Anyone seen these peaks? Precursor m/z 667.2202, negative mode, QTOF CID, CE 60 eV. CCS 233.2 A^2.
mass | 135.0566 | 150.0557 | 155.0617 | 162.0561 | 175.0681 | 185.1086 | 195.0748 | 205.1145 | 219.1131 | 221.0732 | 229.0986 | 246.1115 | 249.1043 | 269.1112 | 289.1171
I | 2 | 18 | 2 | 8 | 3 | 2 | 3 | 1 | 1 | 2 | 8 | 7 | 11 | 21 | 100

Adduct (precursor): [2M-H]-
What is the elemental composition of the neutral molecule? C14H17F3N2O4
Which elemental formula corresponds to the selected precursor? C28H33F6N4O8-
MS2 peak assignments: 289.1171 C13H16F3N2O2-, 269.1112 C13H15F2N2O2-, 150.0557 C8H8NO2-
Which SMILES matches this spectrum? O=C1C(NC(=O)C2(C(=O)O)CC=CC2)CCCN1CC(F)(F)F
